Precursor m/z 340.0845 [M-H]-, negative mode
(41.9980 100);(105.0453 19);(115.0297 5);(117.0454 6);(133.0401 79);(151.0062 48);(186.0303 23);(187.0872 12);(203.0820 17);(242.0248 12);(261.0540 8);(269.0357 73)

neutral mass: 341.0931
candidate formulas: C14H14F3N5S (-1.2 ppm), C12H17F2NO8 (-1.3 ppm), C9H20N5O5PS (-1.5 ppm), C17H16N3O3P (-3.4 ppm), C18H16ClN3O2 (-3.9 ppm); 39 CHNOPSFCl formulas within 5 ppm
formula: C18H16ClN3O2
precursor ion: C18H15ClN3O2-
rdbe: 12
smiles: CC(C)C(=O)Nc1ccc(-c2nc(-c3ccc(Cl)cc3)no2)cc1
instrument: Orbitrap ID-X
collision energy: 60% (normalized)
